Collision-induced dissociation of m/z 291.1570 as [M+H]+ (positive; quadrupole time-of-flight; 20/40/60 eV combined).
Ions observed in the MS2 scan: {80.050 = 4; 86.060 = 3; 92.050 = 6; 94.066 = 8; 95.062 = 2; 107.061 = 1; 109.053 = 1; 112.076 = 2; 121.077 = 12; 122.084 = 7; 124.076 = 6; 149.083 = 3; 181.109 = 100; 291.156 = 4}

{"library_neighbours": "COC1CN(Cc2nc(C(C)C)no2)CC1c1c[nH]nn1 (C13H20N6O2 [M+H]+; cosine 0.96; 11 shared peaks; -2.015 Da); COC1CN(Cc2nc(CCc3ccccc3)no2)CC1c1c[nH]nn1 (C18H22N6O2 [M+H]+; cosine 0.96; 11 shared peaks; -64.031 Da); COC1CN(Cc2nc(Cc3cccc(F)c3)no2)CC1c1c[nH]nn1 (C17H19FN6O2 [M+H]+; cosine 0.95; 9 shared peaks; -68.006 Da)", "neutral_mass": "290.1491", "formula": "C13H18N6O2", "fragments": "181.109 C8H13N4O+, 149.083 C7H9N4+, 94.066 C6H8N+, 92.050 C6H6N+, 80.050 C5H6N+", "smiles": "C1(c2c[nH]nn2)CN(Cc2nc(C3CC3)no2)CC1OC", "name": "3-cyclopropyl-5-{[(3S,4S)-3-methoxy-4-(1H-1,2,3-triazol-4-yl)pyrrolidin-1-yl]methyl}-1,2,4-oxadiazole"}
